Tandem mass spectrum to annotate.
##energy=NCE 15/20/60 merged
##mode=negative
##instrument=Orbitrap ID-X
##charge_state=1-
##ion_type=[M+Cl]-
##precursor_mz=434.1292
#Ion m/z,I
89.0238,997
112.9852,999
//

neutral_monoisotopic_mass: 399.1594. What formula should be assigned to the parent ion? C21H22ClFN3O4-. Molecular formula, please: C21H22FN3O4. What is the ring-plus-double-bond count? 12. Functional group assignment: amide; aniline nitrogen; benzene ring; piperazine; aryl fluoride. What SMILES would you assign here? CC1(C)Oc2ccc(NC(=O)C(=O)N3CCN(c4ccc(F)cc4)CC3)cc2O1.
